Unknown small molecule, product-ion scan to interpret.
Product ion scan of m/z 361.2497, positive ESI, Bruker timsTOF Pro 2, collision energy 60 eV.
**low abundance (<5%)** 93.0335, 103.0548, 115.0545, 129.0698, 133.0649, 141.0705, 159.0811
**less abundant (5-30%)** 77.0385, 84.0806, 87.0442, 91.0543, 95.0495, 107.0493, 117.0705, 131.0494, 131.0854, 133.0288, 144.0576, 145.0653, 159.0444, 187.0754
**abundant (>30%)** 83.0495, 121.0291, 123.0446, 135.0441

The [M+H]+ assignment implies a neutral mass of 361.2497 - 1.0073 = 360.2424 Da.
Formula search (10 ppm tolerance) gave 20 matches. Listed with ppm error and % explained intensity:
C14H32N8OS +1.2 ppm, 79%
C21H32N2O3 +3.1 ppm, 100%
C16H33ClN6O +5.5 ppm, 70%
C15H33N6O2P +6.0 ppm, 60%
Record: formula C21H32N2O3; mass accuracy +3.1 ppm; RDBE 7; chosen by fragment support.
Interpretation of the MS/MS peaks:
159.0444 C10H7O2+, loss of C11H26N2O
145.0653 C10H9O+, loss of C11H24N2O2
135.0441 C8H7O2+, loss of C13H26N2O
123.0446 C7H7O2+, loss of C14H26N2O
121.0291 C7H5O2+, loss of C14H28N2O
95.0495 C6H7O+, loss of C15H26N2O2
83.0495 C5H7O+, loss of C16H26N2O2
Observed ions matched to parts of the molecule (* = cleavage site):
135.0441 *COc1ccccc1C(*)=O
123.0446 *Oc1ccccc1C(*)=O
121.0291 *Oc1ccccc1C(*)=O
95.0495 *Oc1ccccc1*
Best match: CC(C)(C)N1CCC(NC(=O)c2ccccc2OCC2CCCO2)CC1 [C21H32N2O3]
